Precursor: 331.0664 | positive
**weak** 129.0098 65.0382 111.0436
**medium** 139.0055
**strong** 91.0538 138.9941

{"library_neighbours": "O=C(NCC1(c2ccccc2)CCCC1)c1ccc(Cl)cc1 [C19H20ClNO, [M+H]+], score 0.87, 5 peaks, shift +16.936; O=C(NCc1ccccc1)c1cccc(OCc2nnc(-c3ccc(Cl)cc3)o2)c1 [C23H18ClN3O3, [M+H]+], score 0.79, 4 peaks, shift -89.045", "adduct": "[M+H]+", "candidate_formulas": "C9H16ClF5N2OS (-0.2 ppm), C7H13ClF2N8OS (+0.5 ppm), C17H15ClN2OS (-0.7 ppm), C7H15F4N2O6P (-3.8 ppm), C14H16ClFN2O2S (-4.2 ppm); 46 CHNOPSFCl formulas within 5 ppm", "formula": "C17H15ClN2OS", "precursor_ion": "C17H16ClN2OS+", "fragments": "138.9941 C7H4ClO+; 91.0538 C7H7+", "smiles": "O=C(c1ccccc1Cl)N1CCN=C1SCc1ccccc1", "instrument": "Orbitrap ID-X", "collision_energy": "NCE 60%"}
